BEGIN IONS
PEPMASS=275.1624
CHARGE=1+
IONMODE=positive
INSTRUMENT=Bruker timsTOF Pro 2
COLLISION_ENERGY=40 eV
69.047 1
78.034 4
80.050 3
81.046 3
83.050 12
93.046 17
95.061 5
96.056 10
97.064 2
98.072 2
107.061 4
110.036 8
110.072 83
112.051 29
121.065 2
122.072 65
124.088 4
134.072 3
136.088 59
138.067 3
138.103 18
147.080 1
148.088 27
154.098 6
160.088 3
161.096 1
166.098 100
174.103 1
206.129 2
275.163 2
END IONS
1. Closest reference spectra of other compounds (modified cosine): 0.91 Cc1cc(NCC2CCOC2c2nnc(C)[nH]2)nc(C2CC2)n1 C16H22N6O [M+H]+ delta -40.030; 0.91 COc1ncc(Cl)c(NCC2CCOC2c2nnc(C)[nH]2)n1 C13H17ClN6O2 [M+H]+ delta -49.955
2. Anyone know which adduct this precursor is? [M+H]+
3. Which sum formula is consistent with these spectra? C13H18N6O
4. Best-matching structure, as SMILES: Cc1nccc(NCC2CCOC2c2nnc(C)[nH]2)n1
